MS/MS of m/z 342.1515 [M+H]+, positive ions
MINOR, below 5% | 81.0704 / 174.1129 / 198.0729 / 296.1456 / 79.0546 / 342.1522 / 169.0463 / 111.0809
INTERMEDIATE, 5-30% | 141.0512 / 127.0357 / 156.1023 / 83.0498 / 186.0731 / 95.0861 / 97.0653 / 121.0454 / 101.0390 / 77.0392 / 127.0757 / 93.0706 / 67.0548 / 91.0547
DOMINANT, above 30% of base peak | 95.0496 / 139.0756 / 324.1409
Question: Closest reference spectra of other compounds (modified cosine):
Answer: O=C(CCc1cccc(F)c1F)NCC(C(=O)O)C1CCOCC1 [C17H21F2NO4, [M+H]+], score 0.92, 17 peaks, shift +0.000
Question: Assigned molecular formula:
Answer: C17H21F2NO4
Question: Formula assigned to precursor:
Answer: C17H22F2NO4+
Question: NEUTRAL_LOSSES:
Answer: H2O (water) to 324.1409
Question: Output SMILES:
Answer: C1CC(C(CNC(=O)CCc2ccc(F)cc2F)C(=O)O)CCO1
Question: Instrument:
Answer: Bruker timsTOF Pro 2
Question: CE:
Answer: stepped 20/40/60 eV
Question: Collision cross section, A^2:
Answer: 174.1
